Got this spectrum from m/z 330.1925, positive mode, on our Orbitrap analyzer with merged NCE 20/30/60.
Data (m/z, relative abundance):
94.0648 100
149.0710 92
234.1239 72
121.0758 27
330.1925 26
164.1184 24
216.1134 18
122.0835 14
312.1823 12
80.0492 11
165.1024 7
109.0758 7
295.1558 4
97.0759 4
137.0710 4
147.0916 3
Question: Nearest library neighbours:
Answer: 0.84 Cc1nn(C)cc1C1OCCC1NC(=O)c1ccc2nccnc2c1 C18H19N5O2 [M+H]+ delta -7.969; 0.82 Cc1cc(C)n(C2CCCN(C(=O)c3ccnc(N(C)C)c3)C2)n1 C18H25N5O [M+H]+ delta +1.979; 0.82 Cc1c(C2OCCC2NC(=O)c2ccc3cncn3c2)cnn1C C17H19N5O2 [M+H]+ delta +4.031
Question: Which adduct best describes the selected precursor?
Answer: [M+H]+
Question: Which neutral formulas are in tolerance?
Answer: C17H23N5O2 (+0.1 ppm), C9H25ClFN9O (-0.7 ppm), C12H26F3N5S (-2.7 ppm), C12H24ClN9 (+2.7 ppm), C14H29F2NO3S (+4.9 ppm); 14 CHNOPSFCl formulas within 5 ppm
Question: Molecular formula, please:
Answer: C17H23N5O2
Question: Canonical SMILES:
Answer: Cc1c(C2OCCC2NC(=O)c2ccnc(N(C)C)c2)cnn1C
